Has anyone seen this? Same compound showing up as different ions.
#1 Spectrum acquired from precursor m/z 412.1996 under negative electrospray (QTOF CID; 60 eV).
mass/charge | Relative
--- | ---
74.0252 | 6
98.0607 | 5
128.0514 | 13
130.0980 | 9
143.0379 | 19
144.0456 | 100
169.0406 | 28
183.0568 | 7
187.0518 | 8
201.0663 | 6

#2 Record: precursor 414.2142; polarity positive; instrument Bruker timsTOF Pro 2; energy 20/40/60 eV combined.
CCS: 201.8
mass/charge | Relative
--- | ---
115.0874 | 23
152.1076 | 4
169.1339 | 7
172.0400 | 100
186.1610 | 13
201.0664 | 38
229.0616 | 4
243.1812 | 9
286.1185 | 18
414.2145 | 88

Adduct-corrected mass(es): 413.2069 from 412.1996 as [M-H]-, 413.2069 from 414.2142 as [M+H]+.
Q: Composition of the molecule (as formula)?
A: C21H27N5O4
Q: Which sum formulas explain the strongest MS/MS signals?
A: from the [M+H]+ precursor, 286.1185 C15H16N3O3+, 201.0664 C11H9N2O2+, 186.1610 C9H20N3O+, 172.0400 C10H6NO2+, 115.0874 C5H11N2O+
Q: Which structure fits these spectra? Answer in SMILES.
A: NC(=O)C1CCCN(CCCNC(=O)CNC(=O)c2cnc3ccccc3c2O)C1
